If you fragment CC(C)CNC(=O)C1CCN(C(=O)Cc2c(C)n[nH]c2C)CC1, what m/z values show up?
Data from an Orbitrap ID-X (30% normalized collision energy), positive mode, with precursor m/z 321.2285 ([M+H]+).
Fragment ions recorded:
109.0757 602 C6H9N2+
112.0754 999 C6H10NO+
137.0706 64 C7H9N2O+
185.1648 795 C10H21N2O+
248.1397 45 C13H18N3O2+
303.2185 49 C17H27N4O+
321.2293 446 C17H29N4O2+
